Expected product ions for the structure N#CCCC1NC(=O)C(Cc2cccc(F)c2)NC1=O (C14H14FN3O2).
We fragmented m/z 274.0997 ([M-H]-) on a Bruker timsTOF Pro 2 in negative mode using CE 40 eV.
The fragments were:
* 83.0255/3
* 84.0090/3
* 95.0303/4
* 99.0201/4
* 101.0396/17
* 109.0458/9
* 111.0200/100
* 121.0452/28
* 149.0405/4
* 165.0540/15
* 176.0511/8
* 178.0671/3
